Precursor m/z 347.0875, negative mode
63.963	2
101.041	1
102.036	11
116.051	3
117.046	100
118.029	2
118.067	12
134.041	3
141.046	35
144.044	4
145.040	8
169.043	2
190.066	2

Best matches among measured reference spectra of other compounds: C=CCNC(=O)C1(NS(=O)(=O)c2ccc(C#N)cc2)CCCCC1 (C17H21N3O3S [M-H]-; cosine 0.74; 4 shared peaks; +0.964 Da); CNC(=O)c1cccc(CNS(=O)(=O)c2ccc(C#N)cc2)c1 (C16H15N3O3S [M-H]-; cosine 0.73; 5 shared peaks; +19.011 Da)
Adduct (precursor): [M-H]-
Q: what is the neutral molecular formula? C17H17FN2O3S
State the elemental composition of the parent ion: C17H16FN2O3S-
Neutral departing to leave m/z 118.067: C9H8FNO3S
Resolved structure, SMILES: N#Cc1ccc(F)c(CS(=O)(=O)NC(CO)Cc2ccccc2)c1
Instrument: Bruker timsTOF Pro 2
Energy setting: 60 eV
Collision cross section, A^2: 177.6
